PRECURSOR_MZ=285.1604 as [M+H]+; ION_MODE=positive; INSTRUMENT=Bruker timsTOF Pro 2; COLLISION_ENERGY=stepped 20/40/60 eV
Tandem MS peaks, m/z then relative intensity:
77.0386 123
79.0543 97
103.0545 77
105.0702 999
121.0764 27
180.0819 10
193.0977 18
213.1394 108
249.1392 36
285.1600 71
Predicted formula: C17H20N2O2. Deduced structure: Cc1ccccc1CNc1ccccc1NC(=O)C(C)O.
